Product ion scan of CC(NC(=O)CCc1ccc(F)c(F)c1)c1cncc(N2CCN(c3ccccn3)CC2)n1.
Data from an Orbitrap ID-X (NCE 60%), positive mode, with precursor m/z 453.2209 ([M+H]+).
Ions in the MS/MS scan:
30-100%: 121.0757 148.0866
5-30%: 145.0758 147.0915
0-5%: 94.0648 95.0601 96.0441 119.0601 141.0508 174.1025 268.1559
